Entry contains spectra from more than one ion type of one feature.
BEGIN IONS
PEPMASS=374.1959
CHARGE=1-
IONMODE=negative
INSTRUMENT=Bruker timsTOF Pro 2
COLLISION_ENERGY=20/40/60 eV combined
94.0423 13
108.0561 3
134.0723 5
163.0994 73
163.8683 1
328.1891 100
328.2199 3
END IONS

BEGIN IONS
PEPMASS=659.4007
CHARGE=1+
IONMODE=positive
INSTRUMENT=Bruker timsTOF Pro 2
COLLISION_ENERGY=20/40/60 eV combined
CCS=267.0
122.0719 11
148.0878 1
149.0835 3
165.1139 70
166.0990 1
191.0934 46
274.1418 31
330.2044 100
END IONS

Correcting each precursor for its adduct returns 329.1977 from 374.1959 as [M+HCOO]-; 329.1967 from 659.4007 as [2M+H]+.
Elemental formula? C16H23N7O
What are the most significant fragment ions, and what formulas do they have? from the [2M+H]+ precursor, 330.2044 C16H24N7O+; 274.1418 C12H16N7O+; 191.0934 C9H11N4O+; 165.1139 C8H13N4+; 122.0719 C6H8N3+
Give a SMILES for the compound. c1nn(C(C)(C)C)cc1NC(=O)N1CCN(c2ncccn2)CC1
Compound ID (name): N-(1-tert-butyl-1H-pyrazol-4-yl)-4-(pyrimidin-2-yl)piperazine-1-carboxamide
